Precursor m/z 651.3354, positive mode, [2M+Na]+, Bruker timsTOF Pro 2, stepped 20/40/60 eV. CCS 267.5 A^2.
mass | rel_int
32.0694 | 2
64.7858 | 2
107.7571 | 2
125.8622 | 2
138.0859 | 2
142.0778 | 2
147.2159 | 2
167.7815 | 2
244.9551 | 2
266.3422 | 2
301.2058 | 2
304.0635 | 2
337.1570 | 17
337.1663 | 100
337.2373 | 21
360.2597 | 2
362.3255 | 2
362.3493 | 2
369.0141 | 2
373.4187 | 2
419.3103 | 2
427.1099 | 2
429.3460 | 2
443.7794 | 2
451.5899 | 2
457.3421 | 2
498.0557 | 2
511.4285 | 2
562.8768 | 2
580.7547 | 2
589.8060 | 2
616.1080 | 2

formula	C17H22N4O2
smiles	CC(C)Cn1cc(NC(=O)NC2c3ccccc3CC2O)cn1
